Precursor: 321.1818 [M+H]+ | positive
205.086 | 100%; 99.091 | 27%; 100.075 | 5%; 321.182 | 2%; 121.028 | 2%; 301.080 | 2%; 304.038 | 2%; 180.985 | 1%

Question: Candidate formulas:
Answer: C10H21F5N6 (-0.8 ppm), C17H30ClFS (+1.4 ppm), C17H24N2O4 (+2.9 ppm); 12 CHNOPSFCl formulas within 5 ppm
Question: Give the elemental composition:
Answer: C17H24N2O4
Question: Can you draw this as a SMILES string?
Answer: C=CCc1cc(C(=O)NCCCC(=O)NC)cc(OC)c1OC
Question: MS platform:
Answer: Orbitrap ID-X
Question: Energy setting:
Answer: 20% (normalized)
